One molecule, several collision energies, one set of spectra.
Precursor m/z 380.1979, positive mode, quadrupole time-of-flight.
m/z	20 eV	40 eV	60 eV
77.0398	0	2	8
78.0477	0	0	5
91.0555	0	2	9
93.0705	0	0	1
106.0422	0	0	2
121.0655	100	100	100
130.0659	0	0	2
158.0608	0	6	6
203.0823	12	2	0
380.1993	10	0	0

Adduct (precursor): [M+H]+. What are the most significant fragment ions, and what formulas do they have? 203.0823 C11H11N2O2+, 121.0655 C8H9O+. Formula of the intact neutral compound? C22H25N3O3. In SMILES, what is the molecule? COc1ccc(CN(C(=O)c2ccc3c(c2)CCC(N)C(=O)N3)C2CC2)cc1.
